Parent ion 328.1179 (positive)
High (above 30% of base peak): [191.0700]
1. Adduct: [M+H]+
2. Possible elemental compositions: C18H17NO5 (-0.2 ppm), C9H19F2N7S2 (-1.6 ppm), C13H18ClN5O3 (+2.5 ppm), C19H21NS2 (-2.8 ppm), C11H19F6NOS (+4.5 ppm); 25 CHNOPSFCl formulas within 5 ppm
3. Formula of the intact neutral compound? C18H17NO5
4. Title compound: tranilast
5. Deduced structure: c1cc(OC)c(OC)cc1C=CC(=O)Nc1ccccc1C(=O)O
6. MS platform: Orbitrap ID-X
7. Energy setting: NCE 15
